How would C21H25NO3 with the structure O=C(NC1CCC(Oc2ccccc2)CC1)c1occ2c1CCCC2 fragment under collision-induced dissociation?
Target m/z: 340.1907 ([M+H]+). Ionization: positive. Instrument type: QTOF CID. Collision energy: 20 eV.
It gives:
81.070	8	C6H9+
149.060	12	C9H9O2+
166.087	35	C9H12NO2+
246.149	68	C15H20NO2+
340.192	100	C21H26NO3+
